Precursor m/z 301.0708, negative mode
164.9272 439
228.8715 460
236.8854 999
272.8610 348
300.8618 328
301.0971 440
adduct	[M+Cl]-
formula	C11H14N4O4
rdbe	7
instrument	Orbitrap ID-X
collision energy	merged NCE 15/20/60
